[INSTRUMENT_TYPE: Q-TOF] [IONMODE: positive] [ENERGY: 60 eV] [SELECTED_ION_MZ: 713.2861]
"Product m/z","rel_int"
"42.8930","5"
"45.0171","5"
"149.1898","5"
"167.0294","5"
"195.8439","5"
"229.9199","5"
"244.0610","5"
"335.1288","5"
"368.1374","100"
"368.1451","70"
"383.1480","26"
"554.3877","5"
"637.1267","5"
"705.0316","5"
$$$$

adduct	[2M+Na]+
formula	C18H20FN3O3
smiles	COc1cccc(C(=O)N2CCCC(c3noc(C4CC4)n3)C2)c1F
